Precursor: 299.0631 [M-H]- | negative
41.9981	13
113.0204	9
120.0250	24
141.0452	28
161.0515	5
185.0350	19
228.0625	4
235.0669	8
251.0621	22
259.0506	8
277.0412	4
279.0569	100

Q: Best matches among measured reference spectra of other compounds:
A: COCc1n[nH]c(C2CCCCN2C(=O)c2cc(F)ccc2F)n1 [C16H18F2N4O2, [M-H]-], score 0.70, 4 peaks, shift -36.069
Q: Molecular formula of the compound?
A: C16H10F2N2O2
Q: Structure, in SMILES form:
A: O=C(Nc1nc(-c2ccccc2)co1)c1ccc(F)cc1F
Q: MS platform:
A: Orbitrap ID-X
Q: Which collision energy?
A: NCE 30
